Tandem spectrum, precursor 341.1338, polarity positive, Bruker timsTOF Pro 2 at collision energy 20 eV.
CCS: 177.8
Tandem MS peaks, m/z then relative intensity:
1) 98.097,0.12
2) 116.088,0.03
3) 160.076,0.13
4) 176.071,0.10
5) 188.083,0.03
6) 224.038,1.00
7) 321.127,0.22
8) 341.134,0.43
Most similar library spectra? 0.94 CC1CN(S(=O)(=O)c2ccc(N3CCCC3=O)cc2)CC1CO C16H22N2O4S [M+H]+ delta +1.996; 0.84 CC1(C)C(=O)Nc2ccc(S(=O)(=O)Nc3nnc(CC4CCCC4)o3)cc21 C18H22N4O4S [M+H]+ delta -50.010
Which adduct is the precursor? [M+H]+
neutral_monoisotopic_mass: 340.1257
Assigned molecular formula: C16H21FN2O3S
Write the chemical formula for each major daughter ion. 321.127 C16H21N2O3S+; 224.038 C10H10NO3S+; 98.097 C6H12N+
Name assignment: 1-{4-[(3-fluoro-3-methylpiperidin-1-yl)sulfonyl]phenyl}pyrrolidin-2-one
Structure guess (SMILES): CC1(F)CCCN(S(=O)(=O)c2ccc(N3CCCC3=O)cc2)C1
